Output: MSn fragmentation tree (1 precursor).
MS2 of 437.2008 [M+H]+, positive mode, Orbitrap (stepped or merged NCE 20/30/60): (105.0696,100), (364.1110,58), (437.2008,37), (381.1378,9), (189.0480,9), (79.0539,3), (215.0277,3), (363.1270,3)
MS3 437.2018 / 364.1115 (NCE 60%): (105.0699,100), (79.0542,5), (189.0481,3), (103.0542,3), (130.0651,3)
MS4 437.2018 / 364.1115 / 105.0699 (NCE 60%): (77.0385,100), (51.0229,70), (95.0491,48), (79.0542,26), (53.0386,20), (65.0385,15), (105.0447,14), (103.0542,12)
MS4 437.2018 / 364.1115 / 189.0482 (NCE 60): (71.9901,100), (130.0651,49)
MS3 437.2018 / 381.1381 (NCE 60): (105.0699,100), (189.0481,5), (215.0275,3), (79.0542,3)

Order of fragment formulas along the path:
C24H29N4O2S+, minus C4H11N gives C20H18N3O2S+, minus C12H9N3O2S gives C8H9+
C24H29N4O2S+, minus C4H11N gives C20H18N3O2S+, minus C10H9NO2 gives C10H9N2S+
C24H29N4O2S+, minus C4H8 gives C20H21N4O2S+
1. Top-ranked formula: C24H28N4O2S
2. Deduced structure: Cc1ccc(CNC(=O)c2ccc(-n3ccnc3SCC(=O)NC(C)(C)C)cc2)cc1
